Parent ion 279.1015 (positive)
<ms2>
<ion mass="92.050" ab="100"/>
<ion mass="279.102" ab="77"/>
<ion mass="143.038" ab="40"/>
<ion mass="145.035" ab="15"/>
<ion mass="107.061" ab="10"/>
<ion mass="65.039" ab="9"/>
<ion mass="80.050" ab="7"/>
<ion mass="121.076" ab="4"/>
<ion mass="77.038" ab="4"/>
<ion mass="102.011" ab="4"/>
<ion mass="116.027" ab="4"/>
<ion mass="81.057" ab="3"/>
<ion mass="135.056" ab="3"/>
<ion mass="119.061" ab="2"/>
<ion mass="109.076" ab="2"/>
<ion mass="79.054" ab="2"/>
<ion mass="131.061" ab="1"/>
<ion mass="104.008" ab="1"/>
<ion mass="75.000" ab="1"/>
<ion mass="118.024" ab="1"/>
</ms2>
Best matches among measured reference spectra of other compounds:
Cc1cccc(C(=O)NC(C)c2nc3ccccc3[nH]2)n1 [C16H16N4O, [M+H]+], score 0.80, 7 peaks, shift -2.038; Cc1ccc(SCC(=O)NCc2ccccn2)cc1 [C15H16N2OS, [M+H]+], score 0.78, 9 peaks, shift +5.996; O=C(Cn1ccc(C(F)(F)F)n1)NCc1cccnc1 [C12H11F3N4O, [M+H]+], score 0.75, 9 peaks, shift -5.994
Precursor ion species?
[M+H]+
What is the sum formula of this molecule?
C13H15ClN4O
Which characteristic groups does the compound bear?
amide; pyridine; pyrazole; aryl chloride
Best-matching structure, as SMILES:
Cc1nn(CC(=O)NCc2cccnc2)c(C)c1Cl
Instrument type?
Bruker timsTOF Pro 2
Collision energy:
20/40/60 eV combined
CCS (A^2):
166.1
